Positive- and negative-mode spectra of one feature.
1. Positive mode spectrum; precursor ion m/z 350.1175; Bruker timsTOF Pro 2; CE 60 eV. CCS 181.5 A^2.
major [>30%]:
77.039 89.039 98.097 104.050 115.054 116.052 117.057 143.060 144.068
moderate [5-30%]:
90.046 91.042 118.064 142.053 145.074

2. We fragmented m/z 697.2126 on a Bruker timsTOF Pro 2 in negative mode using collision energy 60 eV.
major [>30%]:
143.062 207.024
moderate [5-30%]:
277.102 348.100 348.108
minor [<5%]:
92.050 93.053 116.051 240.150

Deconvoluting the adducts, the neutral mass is 349.1102 from 350.1175 as [M+H]+; 349.1099 from 697.2126 as [2M-H]-.
FORMULA	C16H19N3O4S
FRAGMENTS	from the [2M-H]- precursor, 277.102 C14H17N2O2S-; 207.024 C9H7N2O2S-; 143.062 C9H7N2-
SMILES	CC1CCCN(S(=O)(=O)c2cnn(-c3ccccc3)c2)C1C(=O)O
